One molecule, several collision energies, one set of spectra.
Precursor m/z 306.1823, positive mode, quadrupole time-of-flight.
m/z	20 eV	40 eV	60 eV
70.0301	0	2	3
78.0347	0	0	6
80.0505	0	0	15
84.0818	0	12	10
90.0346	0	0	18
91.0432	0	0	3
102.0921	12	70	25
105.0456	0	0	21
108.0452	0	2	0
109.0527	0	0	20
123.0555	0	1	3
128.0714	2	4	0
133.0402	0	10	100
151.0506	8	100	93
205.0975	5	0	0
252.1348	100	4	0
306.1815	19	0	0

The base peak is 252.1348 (C12H18N3O3+) when the collision energy is low and 133.0402 (C7H5N2O+) when it is high.
Which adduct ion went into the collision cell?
[M+H]+
What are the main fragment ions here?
252.1348 C12H18N3O3+; 151.0506 C7H7N2O2+; 133.0402 C7H5N2O+; 109.0527 C6H7NO+; 105.0456 C6H5N2+; 102.0921 C5H12NO+; 90.0346 C6H4N+; 84.0818 C5H10N+
Molecular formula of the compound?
C16H23N3O3
Which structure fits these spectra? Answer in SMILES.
CC1CN(C(=O)NCc2ccnc(OCC3CC3)c2)CCO1
